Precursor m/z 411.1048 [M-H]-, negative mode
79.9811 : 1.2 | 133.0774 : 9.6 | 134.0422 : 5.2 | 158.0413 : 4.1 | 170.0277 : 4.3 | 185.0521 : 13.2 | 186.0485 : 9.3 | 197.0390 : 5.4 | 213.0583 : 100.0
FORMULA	C19H17FN6O2S
FRAGMENTS	213.0583 C11H6FN4-, 197.0390 C8H9N2O2S-, 170.0277 C7H8NO2S-
SMILES	C(Nc1ccc2nnc(-c3ccc(F)cc3)n2n1)c1ccc(S(N)(=O)=O)c(C)c1
INSTRUMENT	Bruker timsTOF Pro 2
COLLISION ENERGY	40 eV
CCS	192.9
